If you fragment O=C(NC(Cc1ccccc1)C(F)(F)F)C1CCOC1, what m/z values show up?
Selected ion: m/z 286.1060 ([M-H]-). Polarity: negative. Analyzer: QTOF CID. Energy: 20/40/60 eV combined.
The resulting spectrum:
286.106	100	C14H15F3NO2-
266.100	10	C14H14F2NO2-
216.103	36	C13H14NO2-
195.052	8	C7H8F3NO2-
149.042	8
118.067	9	C8H8N-
114.056	14	C5H8NO2-
68.996	16	CF3-
